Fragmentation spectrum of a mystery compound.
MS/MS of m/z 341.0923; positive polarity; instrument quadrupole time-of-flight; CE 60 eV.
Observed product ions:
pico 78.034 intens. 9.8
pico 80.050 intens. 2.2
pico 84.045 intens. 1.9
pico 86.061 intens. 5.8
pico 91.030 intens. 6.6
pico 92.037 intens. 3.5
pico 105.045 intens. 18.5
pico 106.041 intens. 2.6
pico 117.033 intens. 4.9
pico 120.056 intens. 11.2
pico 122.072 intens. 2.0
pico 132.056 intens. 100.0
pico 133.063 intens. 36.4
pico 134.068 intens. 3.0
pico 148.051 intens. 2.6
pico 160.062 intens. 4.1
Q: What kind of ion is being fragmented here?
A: [M+H]+
Q: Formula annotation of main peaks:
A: 132.056 C7H6N3+; 120.056 C6H6N3+; 86.061 C4H8NO+; 78.034 C5H4N+
Q: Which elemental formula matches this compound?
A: C13H16N4O5S
Q: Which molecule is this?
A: 2-[4-({1-methyl-1H-pyrazolo[3,4-b]pyridin-5-yl}sulfonyl)morpholin-3-yl]acetic acid
Q: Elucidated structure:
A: Cn1ncc2cc(S(=O)(=O)N3CCOCC3CC(=O)O)cnc21
